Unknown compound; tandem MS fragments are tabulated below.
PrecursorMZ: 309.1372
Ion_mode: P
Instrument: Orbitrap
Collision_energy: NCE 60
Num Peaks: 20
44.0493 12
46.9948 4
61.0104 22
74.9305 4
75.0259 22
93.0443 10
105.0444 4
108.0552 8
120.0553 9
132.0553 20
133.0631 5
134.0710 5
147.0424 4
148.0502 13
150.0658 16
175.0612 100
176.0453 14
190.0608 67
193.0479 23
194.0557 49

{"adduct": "[M+H]+", "neutral_mass": "308.1307", "precursor_ion": "C14H21N4O2S+", "fragments": "190.0608 C9H8N3O2+, 175.0612 C8H7N4O+, 132.0553 C7H6N3+, 75.0259 C3H7S+, 61.0104 C2H5S+", "formula": "C14H20N4O2S", "smiles": "COc1c(C(=O)NCCSC(C)C)cnc2c1cnn2C"}
